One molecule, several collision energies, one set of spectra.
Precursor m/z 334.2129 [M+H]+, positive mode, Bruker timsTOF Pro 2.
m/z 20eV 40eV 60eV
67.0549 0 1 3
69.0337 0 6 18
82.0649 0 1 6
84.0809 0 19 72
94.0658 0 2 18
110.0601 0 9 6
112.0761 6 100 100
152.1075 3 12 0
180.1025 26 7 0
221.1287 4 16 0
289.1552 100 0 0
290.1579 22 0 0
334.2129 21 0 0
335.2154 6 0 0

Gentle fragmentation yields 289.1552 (C16H21N2O3+) as the main ion, while stronger fragmentation makes 112.0761 (C6H10NO+) the main ion.
{"formula": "C18H27N3O3", "smiles": "CN(C)C(CNC(=O)C1CCN(C(=O)C2CC2)CC1)c1ccco1"}
